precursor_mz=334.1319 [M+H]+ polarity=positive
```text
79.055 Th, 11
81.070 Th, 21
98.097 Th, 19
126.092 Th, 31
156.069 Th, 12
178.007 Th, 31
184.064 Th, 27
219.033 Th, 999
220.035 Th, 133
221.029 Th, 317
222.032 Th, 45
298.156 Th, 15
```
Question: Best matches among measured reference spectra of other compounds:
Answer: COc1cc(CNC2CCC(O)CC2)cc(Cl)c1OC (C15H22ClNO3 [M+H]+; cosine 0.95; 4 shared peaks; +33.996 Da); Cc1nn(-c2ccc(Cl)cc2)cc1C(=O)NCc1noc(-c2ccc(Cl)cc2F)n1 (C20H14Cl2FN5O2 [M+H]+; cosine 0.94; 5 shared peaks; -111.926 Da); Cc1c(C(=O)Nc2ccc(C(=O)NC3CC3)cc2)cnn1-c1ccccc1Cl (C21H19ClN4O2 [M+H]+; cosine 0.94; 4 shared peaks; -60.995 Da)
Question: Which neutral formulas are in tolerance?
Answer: C17H20ClN3O2 (+0.7 ppm), C15H25ClNO3P (-4.3 ppm), C10H23NO11 (-7.5 ppm); 57 CHNOPSFCl formulas within 10 ppm
Question: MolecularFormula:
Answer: C17H20ClN3O2
Question: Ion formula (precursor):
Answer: C17H21ClN3O2+
Question: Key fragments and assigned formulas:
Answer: 219.033 C11H8ClN2O+, 126.092 C7H12NO+
Question: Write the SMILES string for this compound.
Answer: Cn1cc(C(=O)N2CCC(CCO)C2)c(-c2ccccc2Cl)n1
Question: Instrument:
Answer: Bruker timsTOF Pro 2
Question: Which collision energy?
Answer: 40 eV
Question: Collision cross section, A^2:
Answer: 175.9
